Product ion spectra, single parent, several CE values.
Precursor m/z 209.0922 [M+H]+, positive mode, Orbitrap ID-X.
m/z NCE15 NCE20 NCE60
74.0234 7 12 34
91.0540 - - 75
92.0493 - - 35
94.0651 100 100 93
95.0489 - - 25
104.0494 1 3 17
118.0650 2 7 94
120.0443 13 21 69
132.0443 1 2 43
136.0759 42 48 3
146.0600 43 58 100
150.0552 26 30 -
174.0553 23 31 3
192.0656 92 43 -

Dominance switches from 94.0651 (C6H8N+) to 146.0600 (C9H8NO+) across the collision energy range.
- Formula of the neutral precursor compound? C10H12N2O3
- npclassifier: Amino acids and Peptides; Small peptides
- Report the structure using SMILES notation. Nc1ccccc1C(=O)CC(N)C(=O)O
- Source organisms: Homo sapiens
